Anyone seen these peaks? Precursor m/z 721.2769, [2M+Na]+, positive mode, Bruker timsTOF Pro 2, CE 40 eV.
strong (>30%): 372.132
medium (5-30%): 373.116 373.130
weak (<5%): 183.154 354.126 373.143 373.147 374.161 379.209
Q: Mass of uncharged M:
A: 349.1426
Q: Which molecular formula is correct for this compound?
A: C20H19N3O3
